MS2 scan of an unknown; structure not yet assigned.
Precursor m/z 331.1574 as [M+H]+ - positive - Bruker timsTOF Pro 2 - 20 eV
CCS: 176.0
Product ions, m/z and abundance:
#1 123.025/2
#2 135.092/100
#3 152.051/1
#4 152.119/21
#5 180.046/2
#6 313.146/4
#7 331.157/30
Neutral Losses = H2O (water) to 313.146
Formula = C17H19FN4O2
Smiles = N(Cc1cc2n(n1)CCCC2)C(=O)CNC(=O)c1ccc(F)cc1
Name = 2-[(4-fluorophenyl)formamido]-N-({4H,5H,6H,7H-pyrazolo[1,5-a]pyridin-2-yl}methyl)acetamide
